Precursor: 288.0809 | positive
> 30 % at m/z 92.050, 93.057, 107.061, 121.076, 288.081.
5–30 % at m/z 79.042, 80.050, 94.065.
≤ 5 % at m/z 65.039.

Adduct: [M+H]+
Formula: C14H13N3O2S
Smiles: CN(Cc1cccnc1)S(=O)(=O)c1ccccc1C#N
Name: 2-cyano-N-methyl-N-[(pyridin-3-yl)methyl]benzene-1-sulfonamide
Instrument: Bruker timsTOF Pro 2
Collision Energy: 20/40/60 eV combined
Ccs: 159.1
